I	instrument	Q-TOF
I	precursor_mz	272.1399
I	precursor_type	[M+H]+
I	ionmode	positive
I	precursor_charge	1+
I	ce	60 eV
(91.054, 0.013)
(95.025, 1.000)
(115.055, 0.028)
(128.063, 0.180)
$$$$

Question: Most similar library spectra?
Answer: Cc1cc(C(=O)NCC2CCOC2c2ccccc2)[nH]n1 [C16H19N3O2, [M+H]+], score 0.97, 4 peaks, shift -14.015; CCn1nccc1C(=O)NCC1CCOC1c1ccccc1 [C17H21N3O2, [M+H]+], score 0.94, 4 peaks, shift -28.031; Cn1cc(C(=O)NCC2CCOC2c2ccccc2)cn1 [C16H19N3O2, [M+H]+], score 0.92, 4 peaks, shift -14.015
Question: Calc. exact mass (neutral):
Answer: 271.1321
Question: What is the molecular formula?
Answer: C15H17N3O2
Question: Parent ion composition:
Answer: C15H18N3O2+
Question: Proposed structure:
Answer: O=C(NCC1CCOC1c1ccccc1)c1cc[nH]n1
